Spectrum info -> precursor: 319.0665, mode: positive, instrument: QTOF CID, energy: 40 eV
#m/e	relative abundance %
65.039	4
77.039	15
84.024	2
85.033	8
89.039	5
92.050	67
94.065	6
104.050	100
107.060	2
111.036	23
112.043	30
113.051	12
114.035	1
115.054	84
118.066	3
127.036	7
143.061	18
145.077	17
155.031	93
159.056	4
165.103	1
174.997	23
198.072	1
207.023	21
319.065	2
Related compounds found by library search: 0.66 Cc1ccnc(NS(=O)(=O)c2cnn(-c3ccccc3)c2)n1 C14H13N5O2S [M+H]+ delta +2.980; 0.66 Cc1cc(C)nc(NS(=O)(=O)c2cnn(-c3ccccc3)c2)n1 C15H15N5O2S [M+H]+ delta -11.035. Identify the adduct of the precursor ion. [M+H]+. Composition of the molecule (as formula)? C14H11FN4O2S. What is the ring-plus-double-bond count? 11. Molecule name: N-(3-fluoropyridin-4-yl)-1-phenyl-1H-pyrazole-4-sulfonamide. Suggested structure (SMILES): O=S(=O)(Nc1ccncc1F)c1cnn(-c2ccccc2)c1.
